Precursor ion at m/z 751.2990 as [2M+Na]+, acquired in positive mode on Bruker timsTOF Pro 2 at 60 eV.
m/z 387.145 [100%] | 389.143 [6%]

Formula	C19H25ClN2O3
Precursor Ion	C38H50Cl2N4NaO6+
